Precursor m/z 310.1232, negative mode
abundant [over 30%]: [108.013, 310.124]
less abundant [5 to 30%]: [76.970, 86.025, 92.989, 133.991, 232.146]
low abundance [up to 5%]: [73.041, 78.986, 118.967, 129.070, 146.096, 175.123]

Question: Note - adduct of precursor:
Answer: [M-H]-
Question: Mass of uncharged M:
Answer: 311.1304
Question: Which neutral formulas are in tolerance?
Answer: C14H21N3O3S (+0.4 ppm), C14H19ClFN5 (-2.7 ppm), C10H21N3O8 (-7.7 ppm), C14H21F4NS (-8.4 ppm), C13H24Cl2FN3 (-8.5 ppm); 34 CHNOPSFCl formulas within 10 ppm
Question: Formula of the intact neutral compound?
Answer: C14H21N3O3S
Question: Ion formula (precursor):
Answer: C14H20N3O3S-
Question: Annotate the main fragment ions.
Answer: 133.991 C3H4NO3S-; 108.013 C2H6NO2S-; 76.970 CHO2S-
Question: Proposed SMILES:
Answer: CNS(=O)(=O)CC(=O)N1CC(CN)C(c2ccccc2)C1
Question: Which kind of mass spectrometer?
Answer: Bruker timsTOF Pro 2
Question: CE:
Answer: stepped 20/40/60 eV
Question: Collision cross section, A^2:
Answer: 171.4
